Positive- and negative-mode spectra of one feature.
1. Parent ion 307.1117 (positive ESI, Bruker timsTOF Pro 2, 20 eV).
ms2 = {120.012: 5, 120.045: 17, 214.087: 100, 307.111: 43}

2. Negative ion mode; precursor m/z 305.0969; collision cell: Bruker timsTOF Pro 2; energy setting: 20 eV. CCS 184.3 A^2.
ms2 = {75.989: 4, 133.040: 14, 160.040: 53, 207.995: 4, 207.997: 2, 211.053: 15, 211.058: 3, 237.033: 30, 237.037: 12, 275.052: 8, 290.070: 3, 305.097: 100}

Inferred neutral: 306.1044 from 307.1117 as [M+H]+, 306.1042 from 305.0969 as [M-H]-
Question: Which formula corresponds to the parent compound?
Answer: C15H18N2O3S
Question: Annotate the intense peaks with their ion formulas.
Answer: from the [M-H]- precursor, 237.033 C10H9N2O3S-, 160.040 C9H6NO2-
Question: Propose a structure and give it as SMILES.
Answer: C#CCCCC(=O)Nc1ccc(C(=O)N=S(C)(C)=O)cc1
Question: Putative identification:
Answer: N-[dimethyl(oxo)-lambda6-sulfanylidene]-4-(hex-5-ynamido)benzamide
